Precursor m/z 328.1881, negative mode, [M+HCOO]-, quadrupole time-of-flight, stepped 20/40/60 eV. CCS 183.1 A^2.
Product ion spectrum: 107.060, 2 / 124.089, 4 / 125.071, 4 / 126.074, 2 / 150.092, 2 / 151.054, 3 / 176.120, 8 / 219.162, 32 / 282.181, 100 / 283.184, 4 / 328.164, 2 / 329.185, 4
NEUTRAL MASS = 283.1896
PRECURSOR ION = C15H26N3O5-
FRAGMENTS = 282.181 C14H24N3O3-; 176.120 C10H14N3-; 124.089 C6H10N3-
NEUTRAL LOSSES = CH2O2 (formic acid from the adduct) to 282.181
FORMULA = C14H25N3O3
RDBE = 4
GROUPS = alcohol; urea
SMILES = Cc1nc(CNC(=O)NC(CCO)C(C)(C)C)oc1C
